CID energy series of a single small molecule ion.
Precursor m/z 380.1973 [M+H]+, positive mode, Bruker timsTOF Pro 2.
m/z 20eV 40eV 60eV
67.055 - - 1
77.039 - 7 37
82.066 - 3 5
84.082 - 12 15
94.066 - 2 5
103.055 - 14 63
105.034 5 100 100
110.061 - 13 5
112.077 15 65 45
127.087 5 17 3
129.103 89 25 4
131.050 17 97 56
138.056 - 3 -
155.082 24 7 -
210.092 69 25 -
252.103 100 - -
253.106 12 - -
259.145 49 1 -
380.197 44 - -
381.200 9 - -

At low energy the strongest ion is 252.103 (C16H14NO2+), but at high energy 105.034 (C7H5O+) outgrows it.
Fragments	259.145 C15H19N2O2+, 252.103 C16H14NO2+, 210.092 C14H12NO+, 155.082 C7H11N2O2+, 131.050 C9H7O+, 129.103 C6H13N2O+, 127.087 C6H11N2O+, 112.077 C6H10NO+
Formula	C22H25N3O3
Smiles	NC(=O)C1CCN(C(=O)CC(NC(=O)c2ccccc2)c2ccccc2)CC1
